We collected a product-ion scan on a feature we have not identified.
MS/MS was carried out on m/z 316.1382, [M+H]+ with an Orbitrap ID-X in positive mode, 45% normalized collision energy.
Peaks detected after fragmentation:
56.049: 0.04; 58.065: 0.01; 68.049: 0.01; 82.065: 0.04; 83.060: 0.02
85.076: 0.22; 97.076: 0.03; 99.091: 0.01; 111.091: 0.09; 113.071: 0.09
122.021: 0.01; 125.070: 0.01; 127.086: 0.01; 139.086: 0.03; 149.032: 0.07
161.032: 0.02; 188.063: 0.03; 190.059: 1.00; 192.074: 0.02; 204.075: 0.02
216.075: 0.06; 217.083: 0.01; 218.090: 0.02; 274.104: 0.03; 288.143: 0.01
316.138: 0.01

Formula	C13H16F3N5O
Smiles	Cc1nc(N2CC(N3CCNC(=O)C3)C2)cc(C(F)(F)F)n1
